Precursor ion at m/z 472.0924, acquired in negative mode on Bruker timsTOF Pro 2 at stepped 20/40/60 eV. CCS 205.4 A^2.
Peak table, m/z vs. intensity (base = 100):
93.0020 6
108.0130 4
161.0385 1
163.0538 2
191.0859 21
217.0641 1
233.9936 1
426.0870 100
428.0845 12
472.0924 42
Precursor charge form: [M+HCOO]-
Theoretical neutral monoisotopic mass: 427.0944
Proposed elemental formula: C16H21ClF3N3O3S
Which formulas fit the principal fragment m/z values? 426.0870 C16H20ClF3N3O3S-; 191.0859 C7H15N2O2S-; 108.0130 C2H6NO2S-; 93.0020 C2H5O2S-
List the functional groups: sulfonamide; urea; benzene ring; piperidine; trifluoromethyl; aryl chloride
Annotation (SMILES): CCS(=O)(=O)N1CCC(NC(=O)NCc2ccc(C(F)(F)F)cc2Cl)CC1
Name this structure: 1-{[2-chloro-4-(trifluoromethyl)phenyl]methyl}-3-[1-(ethanesulfonyl)piperidin-4-yl]urea
